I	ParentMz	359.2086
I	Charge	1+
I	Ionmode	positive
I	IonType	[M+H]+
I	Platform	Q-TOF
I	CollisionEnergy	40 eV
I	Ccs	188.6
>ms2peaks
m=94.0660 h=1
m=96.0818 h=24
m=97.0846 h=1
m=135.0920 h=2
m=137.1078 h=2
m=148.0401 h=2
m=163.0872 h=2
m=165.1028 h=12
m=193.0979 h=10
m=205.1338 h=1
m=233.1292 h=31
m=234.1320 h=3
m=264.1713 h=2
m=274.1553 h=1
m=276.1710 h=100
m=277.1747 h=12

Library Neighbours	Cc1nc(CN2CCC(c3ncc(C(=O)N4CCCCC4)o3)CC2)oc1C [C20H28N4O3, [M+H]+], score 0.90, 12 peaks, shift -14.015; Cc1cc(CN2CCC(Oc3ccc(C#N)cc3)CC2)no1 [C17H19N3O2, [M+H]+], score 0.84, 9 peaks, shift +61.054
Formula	C19H26N4O3
Fragments	276.1710 C15H22N3O2+, 233.1292 C13H17N2O2+, 193.0979 C10H13N2O2+, 165.1028 C9H13N2O+, 96.0818 C6H10N+
Rdbe	9
Smiles	Cc1cnc(CN2CCC(c3ncc(C(=O)N4CCCCC4)o3)CC2)o1
